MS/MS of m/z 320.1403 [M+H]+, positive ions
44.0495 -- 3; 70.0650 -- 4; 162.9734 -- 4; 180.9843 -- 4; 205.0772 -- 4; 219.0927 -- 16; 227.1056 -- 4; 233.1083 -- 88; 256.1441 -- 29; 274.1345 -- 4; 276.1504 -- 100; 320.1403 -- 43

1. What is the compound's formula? C16H18FN3O3
2. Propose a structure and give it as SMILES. CCn1cc(C(=O)O)c(=O)c2cc(F)c(N3CCNCC3)cc21
3. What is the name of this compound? norfloxacin
4. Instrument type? Orbitrap ID-X
5. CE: NCE 30
